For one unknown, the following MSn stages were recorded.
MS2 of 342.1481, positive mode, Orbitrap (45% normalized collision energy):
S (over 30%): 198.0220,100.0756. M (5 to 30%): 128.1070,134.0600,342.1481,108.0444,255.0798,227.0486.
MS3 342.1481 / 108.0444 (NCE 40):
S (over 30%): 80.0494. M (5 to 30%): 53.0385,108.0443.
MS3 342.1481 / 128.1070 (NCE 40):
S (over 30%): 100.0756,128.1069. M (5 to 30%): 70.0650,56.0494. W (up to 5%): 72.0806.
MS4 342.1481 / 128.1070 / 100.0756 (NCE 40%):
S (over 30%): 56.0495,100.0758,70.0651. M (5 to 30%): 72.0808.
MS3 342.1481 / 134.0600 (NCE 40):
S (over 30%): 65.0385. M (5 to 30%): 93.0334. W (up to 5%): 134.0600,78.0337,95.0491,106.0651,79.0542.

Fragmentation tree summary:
C15H24N3O4S+, minus C8H10N2O3S gives C7H14NO+, minus C2H4 gives C5H10NO+
C15H24N3O4S+, minus C7H16N2O3S gives C8H8NO+
Question: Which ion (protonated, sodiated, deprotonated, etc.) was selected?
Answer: [M+H]+
Question: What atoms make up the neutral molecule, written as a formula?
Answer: C15H23N3O4S
Question: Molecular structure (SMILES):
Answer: CC(=O)Nc1ccc(S(=O)(=O)NCCCN2CCOCC2)cc1
